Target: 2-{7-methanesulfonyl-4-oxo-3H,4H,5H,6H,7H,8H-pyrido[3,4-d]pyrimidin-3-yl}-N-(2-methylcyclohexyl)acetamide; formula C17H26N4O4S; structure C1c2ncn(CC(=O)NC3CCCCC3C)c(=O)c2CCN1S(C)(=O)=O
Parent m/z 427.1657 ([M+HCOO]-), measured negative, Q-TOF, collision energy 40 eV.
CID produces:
78.9862 ... 100 (CH3O2S-)
148.0515 ... 2 (C7H6N3O-)
150.0703 ... 2
228.0435 ... 12 (C8H10N3O3S-)
228.0500 ... 4
242.0598 ... 19 (C9H12N3O3S-)
242.0653 ... 6
